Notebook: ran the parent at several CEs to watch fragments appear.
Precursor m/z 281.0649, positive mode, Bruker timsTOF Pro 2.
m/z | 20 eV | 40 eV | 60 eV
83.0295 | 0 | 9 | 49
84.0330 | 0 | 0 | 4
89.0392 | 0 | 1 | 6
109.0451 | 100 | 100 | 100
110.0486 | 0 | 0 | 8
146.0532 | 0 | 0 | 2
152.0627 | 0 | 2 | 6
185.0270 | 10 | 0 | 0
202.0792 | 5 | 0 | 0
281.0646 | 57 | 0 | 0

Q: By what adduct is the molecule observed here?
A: [M+H]+
Q: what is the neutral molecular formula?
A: C14H13FO3S
Q: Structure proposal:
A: CS(=O)(=O)c1ccc(OCc2cccc(F)c2)cc1
Q: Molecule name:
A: 1-[(3-fluorophenyl)methoxy]-4-methanesulfonylbenzene
